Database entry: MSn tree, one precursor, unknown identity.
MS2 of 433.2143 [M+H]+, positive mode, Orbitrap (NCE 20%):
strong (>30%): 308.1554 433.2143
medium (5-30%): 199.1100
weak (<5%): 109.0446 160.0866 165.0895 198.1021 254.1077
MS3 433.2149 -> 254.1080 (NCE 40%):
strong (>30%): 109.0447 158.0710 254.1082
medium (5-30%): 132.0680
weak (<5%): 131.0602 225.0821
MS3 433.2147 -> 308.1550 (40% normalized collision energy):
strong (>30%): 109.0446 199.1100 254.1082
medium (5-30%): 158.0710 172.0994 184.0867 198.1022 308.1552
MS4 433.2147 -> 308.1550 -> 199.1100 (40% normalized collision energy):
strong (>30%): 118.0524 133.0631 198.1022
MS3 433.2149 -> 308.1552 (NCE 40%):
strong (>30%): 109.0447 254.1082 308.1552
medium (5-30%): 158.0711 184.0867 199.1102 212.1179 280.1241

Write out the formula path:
C24H26FN6O+ -(C9H13N3O)-> C15H13FN3+
C24H26FN6O+ -(C5H7N3O)-> C19H19FN3+ -(C7H6F)-> C12H13N3+
Formula: C24H25FN6O
Deduced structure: c12ccccc1n(Cc1ccc(F)cc1)c(N1CCC(N(C)c3nccc(=O)[nH]3)CC1)n2
Which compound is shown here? Mizolastine
